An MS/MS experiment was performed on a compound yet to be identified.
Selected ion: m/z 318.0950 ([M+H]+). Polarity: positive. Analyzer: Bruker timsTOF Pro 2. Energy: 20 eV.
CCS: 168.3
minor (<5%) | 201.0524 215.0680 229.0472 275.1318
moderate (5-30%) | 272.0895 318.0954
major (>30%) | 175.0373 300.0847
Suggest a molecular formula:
C14H14F3NO4
Resolved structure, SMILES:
C(=O)(O)C1CC1C(=O)N(C)Cc1cccc(OC(F)(F)F)c1
